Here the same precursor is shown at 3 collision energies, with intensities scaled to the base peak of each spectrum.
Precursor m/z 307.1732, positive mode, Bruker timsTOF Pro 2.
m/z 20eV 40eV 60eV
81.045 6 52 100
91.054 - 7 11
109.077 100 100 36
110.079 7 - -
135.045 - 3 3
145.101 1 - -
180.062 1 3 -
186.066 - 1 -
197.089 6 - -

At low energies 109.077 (C6H9N2+) dominates the spectrum; 81.045 (C4H5N2+) does so at high energies.
{"adduct": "[M+H]+", "fragments": "109.077 C6H9N2+, 81.045 C4H5N2+", "formula": "C16H20F2N4", "smiles": "CCn1cc(CNC2CCN(c3c(F)cccc3F)C2)cn1"}
